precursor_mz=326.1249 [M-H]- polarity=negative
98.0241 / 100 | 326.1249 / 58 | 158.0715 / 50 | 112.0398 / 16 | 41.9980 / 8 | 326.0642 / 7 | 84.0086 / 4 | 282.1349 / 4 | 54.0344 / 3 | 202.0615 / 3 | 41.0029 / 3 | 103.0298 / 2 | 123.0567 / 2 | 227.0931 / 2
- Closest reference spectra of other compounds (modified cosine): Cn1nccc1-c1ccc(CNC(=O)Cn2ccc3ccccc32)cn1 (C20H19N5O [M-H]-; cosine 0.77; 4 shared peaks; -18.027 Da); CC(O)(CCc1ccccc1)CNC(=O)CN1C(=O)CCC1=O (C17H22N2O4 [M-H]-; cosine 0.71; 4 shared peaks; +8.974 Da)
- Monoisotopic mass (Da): 327.1331
- Candidate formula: C16H17N5O3
- Putative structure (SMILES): Cn1nc(-c2cccnc2)cc1CNC(=O)CN1C(=O)CCC1=O
- Instrument: Orbitrap ID-X
- Which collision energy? NCE 30%
